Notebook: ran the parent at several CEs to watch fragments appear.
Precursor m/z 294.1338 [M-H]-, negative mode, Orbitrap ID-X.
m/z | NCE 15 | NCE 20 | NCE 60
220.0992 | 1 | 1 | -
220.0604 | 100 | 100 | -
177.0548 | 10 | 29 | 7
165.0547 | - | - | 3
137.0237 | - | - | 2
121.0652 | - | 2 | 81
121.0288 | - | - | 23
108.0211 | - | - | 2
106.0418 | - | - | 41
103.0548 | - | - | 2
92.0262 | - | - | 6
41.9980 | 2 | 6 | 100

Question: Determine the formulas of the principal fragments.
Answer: 121.0652 C8H9O-; 106.0418 C7H6O-; 41.9980 CNO-
Question: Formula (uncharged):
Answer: C15H21NO5
Question: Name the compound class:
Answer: Organic acids and derivatives / Carboxylic acids and derivatives
Question: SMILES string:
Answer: c1(CC(NC(=O)OC(C)(C)C)C(=O)O)cccc(OC)c1
Question: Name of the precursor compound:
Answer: Boc-3-Methoxy-L-Phenylalanine
